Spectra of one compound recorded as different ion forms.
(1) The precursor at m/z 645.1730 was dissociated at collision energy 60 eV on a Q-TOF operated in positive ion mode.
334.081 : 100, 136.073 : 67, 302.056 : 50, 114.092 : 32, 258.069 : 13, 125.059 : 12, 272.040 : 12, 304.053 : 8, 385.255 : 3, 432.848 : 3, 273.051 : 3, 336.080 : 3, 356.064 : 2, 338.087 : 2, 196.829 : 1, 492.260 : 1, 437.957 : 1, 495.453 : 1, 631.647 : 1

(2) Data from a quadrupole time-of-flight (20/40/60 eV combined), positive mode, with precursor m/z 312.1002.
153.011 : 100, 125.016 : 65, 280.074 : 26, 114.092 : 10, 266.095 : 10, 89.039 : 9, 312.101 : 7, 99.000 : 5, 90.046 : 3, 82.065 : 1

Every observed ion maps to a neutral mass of 311.0919 from 645.1730 as [2M+Na]+, 311.0929 from 312.1002 as [M+H]+.
Give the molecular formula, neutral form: C15H18ClNO4
Q: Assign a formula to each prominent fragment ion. from the [M+H]+ precursor, 280.074 C14H15ClNO3+, 266.095 C14H17ClNO2+, 153.011 C8H6ClO+, 125.016 C7H6Cl+, 114.092 C6H12NO+
Canonical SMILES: COCC1(C(=O)O)CCCN1C(=O)c1cccc(Cl)c1C
